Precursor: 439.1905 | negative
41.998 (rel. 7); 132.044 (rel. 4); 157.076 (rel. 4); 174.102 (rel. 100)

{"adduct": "[M+Cl]-", "formula": "C24H28N4O2", "diagnostic_ions": "41.998 = cyanate", "rdbe": "13", "smiles": "CC(C)CC(C(=O)NCCCc1nc2ccccc2[nH]1)N1Cc2ccccc2C1=O", "instrument": "Orbitrap ID-X", "collision_energy": "NCE 60"}
